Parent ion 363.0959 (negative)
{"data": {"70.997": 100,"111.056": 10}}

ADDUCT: [M-H]-
FORMULA: C16H20N4O2S2
FRAGMENTS: 111.056 C5H7N2O-
GROUPS: amide, urea, pyrrolidine, thiophene, thiazole
SMILES: CCNC(=O)N1CCC(NC(=O)c2sc(-c3ccsc3)nc2C)C1
NAME: N-[1-(ethylcarbamoyl)pyrrolidin-3-yl]-4-methyl-2-(thiophen-3-yl)-1,3-thiazole-5-carboxamide
INSTRUMENT: Bruker timsTOF Pro 2
COLLISION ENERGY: 60 eV
CCS: 196.6
